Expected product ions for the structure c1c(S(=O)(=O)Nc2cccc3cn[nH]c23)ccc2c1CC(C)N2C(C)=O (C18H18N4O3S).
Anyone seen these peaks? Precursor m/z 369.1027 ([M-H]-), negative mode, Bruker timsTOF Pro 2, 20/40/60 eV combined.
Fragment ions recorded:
369.103 | 100 C18H17N4O3S-; 174.092 | 59 C11H12NO-; 238.055 | 49 C11H12NO3S-; 327.094 | 3 C16H15N4O2S-; 190.087 | 3; 131.049 | 3 C9H7O-
